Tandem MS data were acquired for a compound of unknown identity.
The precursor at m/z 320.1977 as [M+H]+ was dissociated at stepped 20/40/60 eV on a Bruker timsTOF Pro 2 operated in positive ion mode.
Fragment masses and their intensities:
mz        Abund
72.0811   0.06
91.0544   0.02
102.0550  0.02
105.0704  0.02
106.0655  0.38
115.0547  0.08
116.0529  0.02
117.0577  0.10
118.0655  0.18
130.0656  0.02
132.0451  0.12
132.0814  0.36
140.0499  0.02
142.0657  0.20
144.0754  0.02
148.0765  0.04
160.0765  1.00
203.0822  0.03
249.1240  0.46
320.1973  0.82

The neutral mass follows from [M+H]+ as 320.1977 - 1.0073 = 319.1904 Da.
Even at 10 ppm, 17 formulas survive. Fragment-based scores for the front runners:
C17H25N3O3 +2.6 ppm, 97%
C15H27F2N3S +3.3 ppm, 31%
C15H22FN7 -5.2 ppm, 46%
C11H26N7O2P +5.8 ppm, 30%
C22H25NO -10.0 ppm, 82%
Fragment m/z 249.1240 (C13H17N2O3+) is derivable from C17H25N3O3 only; C22H25NO lacks the atoms for it.
Since C17H25N3O3 explains more fragment intensity than any rival, it was chosen (+2.6 ppm, RDBE 7).
Peak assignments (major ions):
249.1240 C13H17N2O3+, loss of pyrrolidine (C4H9N)
160.0765 C10H10NO+, loss of C7H16N2O2
142.0657 C10H8N+, loss of C7H18N2O3
132.0814 C9H10N+, loss of C8H16N2O3
132.0451 C8H6NO+, loss of C9H20N2O2
118.0655 C8H8N+, loss of C9H18N2O3
117.0577 C8H7N+, loss of C9H19N2O3
115.0547 C9H7+, loss of C8H19N3O3
106.0655 C7H8N+, loss of C10H18N2O3
Q: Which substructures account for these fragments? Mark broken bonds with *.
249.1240 *Cc1ccccc1NC(=O)CCNC(=O)OCC
160.0765 *CCC(=O)Nc1ccccc1C*
106.0655 *Cc1ccccc1N*
Taken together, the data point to ethyl N-[2-({2-[(pyrrolidin-1-yl)methyl]phenyl}carbamoyl)ethyl]carbamate (C17H25N3O3; CCOC(=O)NCCC(=O)Nc1ccccc1CN1CCCC1).
